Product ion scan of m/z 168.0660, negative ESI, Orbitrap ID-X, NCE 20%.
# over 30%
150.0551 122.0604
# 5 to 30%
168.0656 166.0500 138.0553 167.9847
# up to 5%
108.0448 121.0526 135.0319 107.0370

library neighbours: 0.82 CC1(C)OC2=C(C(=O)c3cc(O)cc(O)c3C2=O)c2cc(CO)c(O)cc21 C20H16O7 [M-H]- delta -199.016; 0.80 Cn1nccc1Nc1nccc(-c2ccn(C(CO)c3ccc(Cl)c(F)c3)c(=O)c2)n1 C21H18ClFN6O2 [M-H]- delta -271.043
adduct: [M-H]-
neutral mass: 169.0739
candidate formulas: C6H13F2NS (-2.4 ppm), C8H11NO3 (-3.6 ppm)
formula: C8H11NO3
neutral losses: H2O (water) to 150.0551; CH2O (formaldehyde) to 138.0553
class: Pyridoxines
np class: Alkaloids > Nicotinic acid alkaloids
smiles: c1nc(C)c(O)c(CO)c1CO
name: pyridoxine
